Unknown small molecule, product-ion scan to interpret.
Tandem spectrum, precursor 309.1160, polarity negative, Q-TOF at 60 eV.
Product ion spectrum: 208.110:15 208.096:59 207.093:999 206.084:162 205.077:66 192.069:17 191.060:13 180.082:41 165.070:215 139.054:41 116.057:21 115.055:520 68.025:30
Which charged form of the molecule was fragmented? [M-H]-. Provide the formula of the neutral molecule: C17H15FN4O. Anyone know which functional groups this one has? amide, benzene ring, aryl fluoride. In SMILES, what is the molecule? C(NC(=O)c1ccc(-c2ccc(C)cc2)cc1F)c1nnc[nH]1.
